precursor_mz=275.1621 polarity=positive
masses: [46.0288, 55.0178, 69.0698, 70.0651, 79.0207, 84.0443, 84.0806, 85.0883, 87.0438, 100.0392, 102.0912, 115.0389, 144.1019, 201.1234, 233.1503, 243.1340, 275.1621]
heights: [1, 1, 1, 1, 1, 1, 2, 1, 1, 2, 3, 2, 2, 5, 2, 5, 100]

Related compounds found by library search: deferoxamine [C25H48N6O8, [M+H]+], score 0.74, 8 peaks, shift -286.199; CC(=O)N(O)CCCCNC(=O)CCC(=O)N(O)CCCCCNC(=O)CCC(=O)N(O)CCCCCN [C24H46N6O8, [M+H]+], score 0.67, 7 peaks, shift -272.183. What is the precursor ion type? [M+Na]+. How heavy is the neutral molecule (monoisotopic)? 252.1725. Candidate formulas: C15H24O3 (+1.3 ppm), C8H24N6OS (-1.4 ppm), C13H26F2S (+2.2 ppm), C10H25ClN4O (+4.7 ppm); 5 CHNOPSFCl formulas within 5 ppm. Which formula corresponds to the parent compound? C15H24O3. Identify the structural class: Fatty acids and conjugates. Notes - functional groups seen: carboxylic acid, ketone. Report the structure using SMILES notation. C=C(C=CC(CCC(=O)O)C(C)C)CCC(C)=O. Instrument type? Orbitrap ID-X, MSn scans merged into one pseudo-MS2. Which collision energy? stepped or merged NCE 20/30/40/60.
